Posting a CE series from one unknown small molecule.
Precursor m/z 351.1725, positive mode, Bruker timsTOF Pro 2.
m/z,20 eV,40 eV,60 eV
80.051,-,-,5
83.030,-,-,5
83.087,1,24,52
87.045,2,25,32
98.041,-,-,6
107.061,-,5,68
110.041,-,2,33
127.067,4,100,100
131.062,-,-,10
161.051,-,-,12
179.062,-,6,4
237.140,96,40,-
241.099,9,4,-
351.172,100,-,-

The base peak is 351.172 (C18H24FN2O4+) when the collision energy is low and 127.067 (C6H8FN2+) when it is high.
- What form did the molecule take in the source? [M+H]+
- Dominant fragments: 237.140 C13H18FN2O+, 161.051 C9H6FN2+, 127.067 C6H8FN2+, 110.041 C6H5FN+, 87.045 C4H7O2+, 83.087 C6H11+
- Top-ranked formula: C18H23FN2O4
- SMILES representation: C1CCCCC1C(=O)Nc1cc(NC(=O)C2COCCO2)ccc1F
